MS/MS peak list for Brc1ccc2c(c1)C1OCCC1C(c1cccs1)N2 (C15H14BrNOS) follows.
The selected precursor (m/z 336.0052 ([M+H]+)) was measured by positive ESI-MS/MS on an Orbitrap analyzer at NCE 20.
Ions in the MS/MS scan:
97.010:153[C5H5S+] 137.041:999[C8H9S+] 183.975:40[C7H7BrN+] 239.076:71[C15H13NS+] 252.001:604[C11H11BrNO+] 257.086:113[C15H15NOS+] 317.994:90[C15H13BrNS+] 336.003:284[C15H15BrNOS+]
